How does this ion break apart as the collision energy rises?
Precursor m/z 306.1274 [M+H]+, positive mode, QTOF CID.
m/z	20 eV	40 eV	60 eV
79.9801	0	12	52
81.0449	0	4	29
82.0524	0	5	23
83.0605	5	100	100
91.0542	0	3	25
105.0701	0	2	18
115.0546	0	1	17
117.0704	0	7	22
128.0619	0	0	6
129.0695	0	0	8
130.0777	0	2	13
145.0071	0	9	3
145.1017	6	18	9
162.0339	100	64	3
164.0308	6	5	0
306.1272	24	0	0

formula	C15H19N3O2S
smiles	Cn1cc(S(=O)(=O)NC2CC(C)(C)c3ccccc32)cn1
name	N-(3,3-dimethyl-2,3-dihydro-1H-inden-1-yl)-1-methyl-1H-pyrazole-4-sulfonamide
